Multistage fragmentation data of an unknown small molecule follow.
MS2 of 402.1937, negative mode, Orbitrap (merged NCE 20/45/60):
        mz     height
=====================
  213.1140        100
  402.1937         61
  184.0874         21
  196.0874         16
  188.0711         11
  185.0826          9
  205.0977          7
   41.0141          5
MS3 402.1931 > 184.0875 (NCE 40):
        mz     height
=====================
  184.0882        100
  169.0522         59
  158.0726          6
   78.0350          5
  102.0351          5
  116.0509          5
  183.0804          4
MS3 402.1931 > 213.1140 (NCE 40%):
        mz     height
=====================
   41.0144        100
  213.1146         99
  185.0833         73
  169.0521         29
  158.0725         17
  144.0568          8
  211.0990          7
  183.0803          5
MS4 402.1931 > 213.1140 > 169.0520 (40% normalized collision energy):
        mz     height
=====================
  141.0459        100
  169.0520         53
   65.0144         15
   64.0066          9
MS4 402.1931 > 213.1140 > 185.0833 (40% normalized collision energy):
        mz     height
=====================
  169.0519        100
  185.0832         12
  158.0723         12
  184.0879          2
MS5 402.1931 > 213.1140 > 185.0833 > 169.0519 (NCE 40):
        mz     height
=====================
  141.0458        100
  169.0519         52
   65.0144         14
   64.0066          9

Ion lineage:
C23H24N5O2- -(C12H14N2O2)-> C11H10N3-
C23H24N5O2- -(C11H11NO2)-> C12H13N4- -(C3H8)-> C9H5N4-
C23H24N5O2- -(C11H11NO2)-> C12H13N4- -(C2H4)-> C10H9N4- -(CH4)-> C9H5N4-
1. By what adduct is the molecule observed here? [M-H]-
2. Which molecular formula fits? C23H25N5O2
3. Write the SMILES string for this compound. N1(C(=O)CNC(=O)c2cc(C)cc(C)c2)CCCC1c1nc(-c2ccccc2)n[nH]1
